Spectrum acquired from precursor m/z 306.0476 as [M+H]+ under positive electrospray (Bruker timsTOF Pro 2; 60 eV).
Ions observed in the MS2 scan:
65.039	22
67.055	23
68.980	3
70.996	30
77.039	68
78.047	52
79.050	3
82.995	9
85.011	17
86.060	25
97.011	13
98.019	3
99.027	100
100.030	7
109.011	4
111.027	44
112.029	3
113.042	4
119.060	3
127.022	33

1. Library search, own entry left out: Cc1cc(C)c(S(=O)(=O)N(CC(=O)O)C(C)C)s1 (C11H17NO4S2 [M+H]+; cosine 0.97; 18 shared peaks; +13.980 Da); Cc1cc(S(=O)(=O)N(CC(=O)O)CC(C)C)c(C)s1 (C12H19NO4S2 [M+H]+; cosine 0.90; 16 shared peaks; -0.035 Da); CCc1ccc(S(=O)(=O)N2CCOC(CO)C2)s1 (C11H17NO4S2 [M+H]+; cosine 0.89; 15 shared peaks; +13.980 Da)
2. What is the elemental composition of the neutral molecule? C11H15NO5S2
3. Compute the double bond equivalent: 5
4. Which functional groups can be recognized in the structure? carboxylic acid, sulfonamide, morpholine, thiophene
5. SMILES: c1c(C)sc(S(=O)(=O)N2CCOC(C(=O)O)C2)c1C
